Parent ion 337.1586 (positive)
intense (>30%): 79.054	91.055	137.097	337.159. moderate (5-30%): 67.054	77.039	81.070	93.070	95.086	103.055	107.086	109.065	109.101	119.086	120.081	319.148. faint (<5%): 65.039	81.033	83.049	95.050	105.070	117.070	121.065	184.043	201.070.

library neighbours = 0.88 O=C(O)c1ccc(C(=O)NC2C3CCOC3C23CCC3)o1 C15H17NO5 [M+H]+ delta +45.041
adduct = [M+H]+
neutral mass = 336.1508
formula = C17H24N2O3S
diagnostic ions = 91.055 = benzyl/tropylium; 77.039 = phenyl
rdbe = 7
groups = secondary amine, sulfonamide, benzene ring
smiles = NS(=O)(=O)c1ccc(CCNC2C3CCOC3C23CCC3)cc1
name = 4-[2-({4-oxaspiro[bicyclo[3.2.0]heptane-6,1'-cyclobutan]-7-yl}amino)ethyl]benzene-1-sulfonamide
instrument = Bruker timsTOF Pro 2
collision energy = 20/40/60 eV combined
ccs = 178.9
